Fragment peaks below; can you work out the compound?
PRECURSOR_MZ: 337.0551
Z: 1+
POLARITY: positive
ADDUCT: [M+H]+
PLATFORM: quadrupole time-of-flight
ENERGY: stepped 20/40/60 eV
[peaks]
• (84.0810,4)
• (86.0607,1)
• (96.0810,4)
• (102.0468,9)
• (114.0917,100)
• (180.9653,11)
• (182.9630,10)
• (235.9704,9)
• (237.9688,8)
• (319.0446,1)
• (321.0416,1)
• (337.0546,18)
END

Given [M+H]+, one obtains M = 337.0551 - 1.0073 = 336.0478 Da.
Allowing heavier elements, C15H17BrN2O2 fits at +1.4 ppm (RDBE 8).
Explained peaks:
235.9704 C10H7BrNO+, loss of C5H11NO
114.0917 C6H12NO+, loss of C9H6BrNO
96.0810 C6H10N+, loss of C9H8BrNO2
84.0810 C5H10N+, loss of C10H8BrNO2; tetrahydropyridinium (piperidine type)
Fragment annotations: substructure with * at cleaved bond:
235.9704 *Cc1ncc(-c2ccccc2Br)o1
114.0917 *CN1CCCC(O)C1
96.0810 *CN1CCCC(*)C1
84.0810 *C1CCCN(*)C1
The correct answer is 1-{[5-(2-bromophenyl)-1,3-oxazol-2-yl]methyl}piperidin-3-ol, C15H17BrN2O2, SMILES OC1CCCN(Cc2ncc(-c3ccccc3Br)o2)C1.
